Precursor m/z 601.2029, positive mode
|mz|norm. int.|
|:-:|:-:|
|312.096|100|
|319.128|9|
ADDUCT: [2M+Na]+
NEUTRAL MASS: 289.1063
FORMULA: C14H15N3O4
FRAGMENTS: 312.096 C14H15N3NaO4+
INSTRUMENT: Bruker timsTOF Pro 2
COLLISION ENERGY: 20 eV
CCS: 240.4
